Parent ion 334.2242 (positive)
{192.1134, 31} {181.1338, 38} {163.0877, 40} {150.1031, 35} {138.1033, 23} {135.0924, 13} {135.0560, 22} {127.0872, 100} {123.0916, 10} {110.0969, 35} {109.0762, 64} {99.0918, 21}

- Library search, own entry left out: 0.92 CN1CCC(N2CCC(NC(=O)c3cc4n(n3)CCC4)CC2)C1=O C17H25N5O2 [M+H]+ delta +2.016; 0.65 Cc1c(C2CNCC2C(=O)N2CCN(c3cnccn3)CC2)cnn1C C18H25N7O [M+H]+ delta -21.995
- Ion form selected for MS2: [M+H]+
- Mass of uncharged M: 333.2165
- Candidate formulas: C17H27N5O2 (+1.3 ppm), C15H32N3O3P (-3.6 ppm), C12H25F2N9 (-9.5 ppm); 12 CHNOPSFCl formulas within 10 ppm
- Molecular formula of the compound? C17H27N5O2
- Assign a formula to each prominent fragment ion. 163.0877 C9H11N2O+; 127.0872 C6H11N2O+; 109.0762 C6H9N2+
- Putative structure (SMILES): CCN1CCCN(C(=O)C2CNCC2c2cnn(C)c2C)CC1=O
- Exam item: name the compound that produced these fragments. 4-[(3R,4S)-4-(1,5-dimethyl-1H-pyrazol-4-yl)pyrrolidine-3-carbonyl]-1-ethyl-1,4-diazepan-2-one
- Instrument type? Bruker timsTOF Pro 2
- Which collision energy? 40 eV
- Collision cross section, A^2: 183.2
